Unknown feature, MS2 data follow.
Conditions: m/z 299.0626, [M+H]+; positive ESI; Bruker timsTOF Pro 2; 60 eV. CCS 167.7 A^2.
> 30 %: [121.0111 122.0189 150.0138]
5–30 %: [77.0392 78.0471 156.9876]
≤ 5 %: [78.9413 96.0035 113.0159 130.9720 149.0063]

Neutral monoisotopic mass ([M+H]+): 299.0626 - 1.0073 = 298.0553 Da
65 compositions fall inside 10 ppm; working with C13H15ClN2O2S (+3.5 ppm; RDBE 7).
Top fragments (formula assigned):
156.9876 C7H6ClS+, loss of C6H10N2O2
130.9720 C5H4ClS+, loss of C8H12N2O2
122.0189 C7H6S+, loss of C6H10ClN2O2
121.0111 C7H5S+, loss of C6H11ClN2O2
96.0035 C5H4S+, loss of C8H12ClN2O2
Record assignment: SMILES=O=C1CN(C(=O)C2CC2c2ccc(Cl)s2)CCCN1; formula=C13H15ClN2O2S
